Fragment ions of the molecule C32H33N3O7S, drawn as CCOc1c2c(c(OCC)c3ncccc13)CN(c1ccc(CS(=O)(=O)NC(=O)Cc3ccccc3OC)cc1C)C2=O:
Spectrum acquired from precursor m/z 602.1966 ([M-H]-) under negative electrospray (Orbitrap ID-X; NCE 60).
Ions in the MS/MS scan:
above 30% of base peak: 41.9981 [CNO-] 77.9651 [NO2S-] 78.9729 [HNO2S-] 212.0222 303.0761 | 5-30%: 61.9702 [NOS-] 63.9620 [O2S-] 79.9569 [O3S-] 106.0420 136.0397 164.0712 [C9H10NO2-] 213.0302 316.0841 317.0915 330.0872 332.1060 333.0866 344.0785 358.0813 480.1543
